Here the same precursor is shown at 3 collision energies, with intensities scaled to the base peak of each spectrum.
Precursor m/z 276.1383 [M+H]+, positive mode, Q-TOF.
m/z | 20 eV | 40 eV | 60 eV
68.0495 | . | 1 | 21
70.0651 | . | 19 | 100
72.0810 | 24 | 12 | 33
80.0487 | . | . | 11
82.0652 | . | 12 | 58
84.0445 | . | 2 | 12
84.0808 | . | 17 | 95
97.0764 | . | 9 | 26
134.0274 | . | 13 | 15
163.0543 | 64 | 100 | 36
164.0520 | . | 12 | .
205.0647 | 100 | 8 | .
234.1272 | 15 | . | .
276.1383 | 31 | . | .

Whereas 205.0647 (C7H13N2O3S+) is the most intense fragment under gentle conditions, 70.0651 (C4H8N+) prevails under harsh ones.
Proposed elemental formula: C11H21N3O3S
Translate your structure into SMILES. CC(=O)NC1CCCN(S(=O)(=O)N2CCCC2)C1
